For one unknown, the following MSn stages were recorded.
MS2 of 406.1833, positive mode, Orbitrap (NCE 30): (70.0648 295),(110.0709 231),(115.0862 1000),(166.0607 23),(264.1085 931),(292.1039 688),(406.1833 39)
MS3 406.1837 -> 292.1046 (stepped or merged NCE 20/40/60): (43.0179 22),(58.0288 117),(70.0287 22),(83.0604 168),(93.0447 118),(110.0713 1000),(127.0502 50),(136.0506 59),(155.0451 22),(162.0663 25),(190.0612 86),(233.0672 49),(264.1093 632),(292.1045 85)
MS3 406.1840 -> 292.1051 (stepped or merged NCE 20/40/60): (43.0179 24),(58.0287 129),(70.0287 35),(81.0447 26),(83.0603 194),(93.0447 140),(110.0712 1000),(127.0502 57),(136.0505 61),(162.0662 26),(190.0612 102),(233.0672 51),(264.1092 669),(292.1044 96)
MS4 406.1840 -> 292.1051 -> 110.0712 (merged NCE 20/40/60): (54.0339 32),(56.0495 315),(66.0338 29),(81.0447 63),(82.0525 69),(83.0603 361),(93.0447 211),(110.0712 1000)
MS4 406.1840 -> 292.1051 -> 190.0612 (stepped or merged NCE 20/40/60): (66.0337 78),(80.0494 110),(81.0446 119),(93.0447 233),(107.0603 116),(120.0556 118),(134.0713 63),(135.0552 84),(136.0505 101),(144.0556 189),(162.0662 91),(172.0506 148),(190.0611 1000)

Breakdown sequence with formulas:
C17H24N7O5+ -(C5H10N2O)-> C12H14N5O4+ -(C7H6N2O4)-> C5H8N3+
C17H24N7O5+ -(C5H10N2O)-> C12H14N5O4+ -(C3H6N2O2)-> C9H8N3O2+
Question: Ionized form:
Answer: [M+H]+
Question: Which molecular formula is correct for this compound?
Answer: C17H23N7O5
Question: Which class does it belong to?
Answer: Carboxylic acids and derivatives / Amino acids, peptides, and analogues
Question: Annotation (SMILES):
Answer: CN1C(=O)CC(C(=O)NC(Cc2cnc[nH]2)C(=O)N2CCCC2C(N)=O)NC1=O
Question: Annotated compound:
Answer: Taltirelin
